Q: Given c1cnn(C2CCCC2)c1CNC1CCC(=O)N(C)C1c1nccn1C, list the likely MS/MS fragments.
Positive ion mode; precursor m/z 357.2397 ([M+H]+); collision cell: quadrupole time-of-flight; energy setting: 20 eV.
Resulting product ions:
{357.240, 38},
{326.198, 100},
{275.187, 12},
{258.134, 2},
{243.161, 8},
{242.153, 2},
{231.161, 5},
{221.139, 2},
{149.108, 30},
{83.061, 17}
